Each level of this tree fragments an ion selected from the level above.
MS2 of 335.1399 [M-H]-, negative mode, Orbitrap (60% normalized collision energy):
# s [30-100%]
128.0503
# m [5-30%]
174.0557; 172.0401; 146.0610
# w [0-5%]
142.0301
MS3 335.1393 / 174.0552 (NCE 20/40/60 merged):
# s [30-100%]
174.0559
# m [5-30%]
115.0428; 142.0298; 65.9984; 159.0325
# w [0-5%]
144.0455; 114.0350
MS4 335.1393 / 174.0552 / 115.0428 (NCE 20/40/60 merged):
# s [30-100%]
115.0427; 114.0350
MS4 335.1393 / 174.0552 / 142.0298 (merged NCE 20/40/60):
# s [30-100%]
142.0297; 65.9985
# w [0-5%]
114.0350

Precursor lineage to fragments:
C20H19N2O3-, minus C10H11NO gives C10H8NO2-, minus C2H3O2 gives C8H5N-
C20H19N2O3-, minus C10H11NO gives C10H8NO2-, minus CH4O gives C9H4NO-
{"formula": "C20H20N2O3", "smiles": "COC(=O)c1cn(CC(=O)Nc2cccc(C)c2C)c2ccccc12"}
